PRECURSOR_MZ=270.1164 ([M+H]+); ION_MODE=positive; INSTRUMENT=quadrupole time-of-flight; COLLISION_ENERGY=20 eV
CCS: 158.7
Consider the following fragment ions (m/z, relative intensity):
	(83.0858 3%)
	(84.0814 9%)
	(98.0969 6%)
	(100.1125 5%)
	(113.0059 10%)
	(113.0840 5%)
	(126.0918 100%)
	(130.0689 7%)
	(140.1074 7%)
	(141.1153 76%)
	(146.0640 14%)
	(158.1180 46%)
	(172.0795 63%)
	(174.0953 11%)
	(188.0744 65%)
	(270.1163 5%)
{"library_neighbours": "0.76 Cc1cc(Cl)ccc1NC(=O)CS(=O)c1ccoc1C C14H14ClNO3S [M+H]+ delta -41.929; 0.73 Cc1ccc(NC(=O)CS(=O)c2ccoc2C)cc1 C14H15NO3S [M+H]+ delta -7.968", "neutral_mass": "269.1086", "formula": "C13H19NO3S", "precursor_ion": "C13H20NO3S+", "rdbe": "5", "name": "2-[(2-methylfuran-3-yl)sulfinyl]-1-(4-methylpiperidin-1-yl)ethan-1-one", "smiles": "Cc1occc1S(=O)CC(=O)N1CCC(C)CC1"}
